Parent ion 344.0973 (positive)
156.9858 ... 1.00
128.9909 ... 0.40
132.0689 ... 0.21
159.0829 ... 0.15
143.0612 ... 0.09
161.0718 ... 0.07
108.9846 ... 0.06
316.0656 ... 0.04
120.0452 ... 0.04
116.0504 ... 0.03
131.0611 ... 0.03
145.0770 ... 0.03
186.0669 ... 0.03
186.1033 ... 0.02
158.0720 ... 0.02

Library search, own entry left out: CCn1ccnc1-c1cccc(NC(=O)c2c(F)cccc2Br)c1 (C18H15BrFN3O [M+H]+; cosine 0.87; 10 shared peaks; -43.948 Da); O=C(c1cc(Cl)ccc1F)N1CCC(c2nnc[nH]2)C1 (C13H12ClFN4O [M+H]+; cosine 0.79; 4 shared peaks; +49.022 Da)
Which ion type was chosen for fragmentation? [M+H]+
What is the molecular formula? C18H15ClFN3O
Main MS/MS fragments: 316.0656 C16H12ClFN3O+, 156.9858 C7H3ClFO+, 128.9909 C6H3ClF+
Contained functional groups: amide; benzene ring; imidazole; aryl fluoride; aryl chloride
Which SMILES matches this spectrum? CCn1ccnc1-c1cccc(NC(=O)c2cccc(Cl)c2F)c1
Instrument: Bruker timsTOF Pro 2
Collision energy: 60 eV
